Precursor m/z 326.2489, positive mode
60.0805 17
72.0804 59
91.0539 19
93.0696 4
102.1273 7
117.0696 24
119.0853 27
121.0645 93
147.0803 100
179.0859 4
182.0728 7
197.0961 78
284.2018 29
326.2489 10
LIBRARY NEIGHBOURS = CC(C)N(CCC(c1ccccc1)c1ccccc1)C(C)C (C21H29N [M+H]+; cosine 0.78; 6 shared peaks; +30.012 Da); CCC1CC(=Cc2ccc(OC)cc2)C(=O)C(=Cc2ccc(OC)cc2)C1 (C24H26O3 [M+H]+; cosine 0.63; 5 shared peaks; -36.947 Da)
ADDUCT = [M+H]+
FORMULA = C22H31NO
NEUTRAL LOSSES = C3H6 (propene) to 284.2018
CLASS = Benzenoids > Benzene and substituted derivatives > Diphenylmethanes
NAME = tolterodine
SMILES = Cc1ccc(O)c(C(CCN(C(C)C)C(C)C)c2ccccc2)c1
INSTRUMENT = Orbitrap ID-X
COLLISION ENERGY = 45% (normalized)
